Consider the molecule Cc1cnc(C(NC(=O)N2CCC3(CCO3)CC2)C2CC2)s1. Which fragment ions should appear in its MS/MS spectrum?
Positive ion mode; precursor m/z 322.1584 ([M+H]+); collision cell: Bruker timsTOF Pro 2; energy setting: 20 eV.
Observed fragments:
98.098,3; 110.098,3; 128.108,55; 150.038,3; 152.054,100; 154.050,5; 195.060,68; 197.056,4; 322.159,8
CCS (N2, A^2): 177.9
